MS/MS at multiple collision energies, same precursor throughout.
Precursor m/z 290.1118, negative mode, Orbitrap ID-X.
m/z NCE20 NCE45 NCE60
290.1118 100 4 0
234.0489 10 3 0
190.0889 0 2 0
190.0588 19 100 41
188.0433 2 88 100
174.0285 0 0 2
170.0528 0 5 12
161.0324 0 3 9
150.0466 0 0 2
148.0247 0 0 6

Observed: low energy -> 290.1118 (C12H15F3N3O2-) base peak; high energy -> 188.0433 (C7H5F3N3-) base peak.
{"adduct": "[M-H]-", "fragments": "190.0588 C7H7F3N3-; 188.0433 C7H5F3N3-; 170.0528 C7H6F2N3-", "formula": "C12H16F3N3O2", "smiles": "CC(C)(C)OC(=O)N1CCc2c(C(F)(F)F)n[nH]c2C1"}
